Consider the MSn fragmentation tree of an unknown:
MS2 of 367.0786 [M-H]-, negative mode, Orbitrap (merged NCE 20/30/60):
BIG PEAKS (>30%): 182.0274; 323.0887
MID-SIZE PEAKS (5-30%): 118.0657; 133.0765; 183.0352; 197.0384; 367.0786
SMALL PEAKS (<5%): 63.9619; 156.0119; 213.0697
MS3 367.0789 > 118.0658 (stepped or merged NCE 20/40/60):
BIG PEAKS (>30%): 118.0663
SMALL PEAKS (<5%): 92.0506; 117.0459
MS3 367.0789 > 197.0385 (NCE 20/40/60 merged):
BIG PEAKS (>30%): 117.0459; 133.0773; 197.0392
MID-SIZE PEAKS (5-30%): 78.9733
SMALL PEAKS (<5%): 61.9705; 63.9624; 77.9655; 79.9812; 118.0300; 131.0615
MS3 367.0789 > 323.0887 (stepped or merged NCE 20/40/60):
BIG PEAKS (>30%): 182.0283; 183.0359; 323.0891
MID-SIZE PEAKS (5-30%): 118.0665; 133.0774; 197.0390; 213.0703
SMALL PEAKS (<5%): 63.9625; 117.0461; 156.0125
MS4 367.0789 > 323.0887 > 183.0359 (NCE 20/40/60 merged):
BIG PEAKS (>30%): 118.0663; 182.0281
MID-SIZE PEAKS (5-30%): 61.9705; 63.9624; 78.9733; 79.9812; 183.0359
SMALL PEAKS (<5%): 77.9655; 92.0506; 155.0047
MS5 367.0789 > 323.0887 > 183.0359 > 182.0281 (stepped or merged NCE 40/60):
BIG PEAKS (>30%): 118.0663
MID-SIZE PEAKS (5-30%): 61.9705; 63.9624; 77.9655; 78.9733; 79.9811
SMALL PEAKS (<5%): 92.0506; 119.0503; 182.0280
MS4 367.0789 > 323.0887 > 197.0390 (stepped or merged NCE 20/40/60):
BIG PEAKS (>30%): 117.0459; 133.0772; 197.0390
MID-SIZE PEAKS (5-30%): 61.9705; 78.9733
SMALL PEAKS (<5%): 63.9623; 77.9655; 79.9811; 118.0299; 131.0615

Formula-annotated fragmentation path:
C16H19N2O4S2- -(C8H10O2S)-> C8H9N2O2S-
C16H19N2O4S2- -(CO2)-> C15H19N2O2S2- -(C7H10NS)-> C8H9NO2S- -(H)-> C8H8NO2S-
C16H19N2O4S2- -(CO2)-> C15H19N2O2S2- -(C7H10S)-> C8H9N2O2S-
FORMULA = C16H20N2O4S2
SMILES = Cc1sc(C(=O)O)cc1CN(C)C(C)c1ccc(S(N)(=O)=O)cc1
